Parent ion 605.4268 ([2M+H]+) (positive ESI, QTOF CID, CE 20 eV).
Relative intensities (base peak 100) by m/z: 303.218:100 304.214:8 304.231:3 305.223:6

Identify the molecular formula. C17H26N4O
Which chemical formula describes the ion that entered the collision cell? C34H53N8O2+
